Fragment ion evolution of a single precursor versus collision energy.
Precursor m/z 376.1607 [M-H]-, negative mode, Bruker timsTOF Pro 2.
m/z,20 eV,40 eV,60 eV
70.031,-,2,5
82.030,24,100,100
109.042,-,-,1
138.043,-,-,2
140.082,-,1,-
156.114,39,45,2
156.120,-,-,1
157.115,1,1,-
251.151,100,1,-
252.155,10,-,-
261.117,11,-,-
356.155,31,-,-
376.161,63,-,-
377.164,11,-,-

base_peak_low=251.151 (C12H19N4O2-); base_peak_high=82.030 (C4H4NO-)
{"fragments": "356.155 C15H20F2N5O3-; 261.117 C10H15F2N4O2-; 251.151 C12H19N4O2-; 156.114 C7H14N3O-; 82.030 C4H4NO-", "formula": "C15H22F3N5O3", "smiles": "Cc1cc(CN2CCN(C(C)C(=O)NC(=O)NCC(F)(F)F)CC2)no1"}
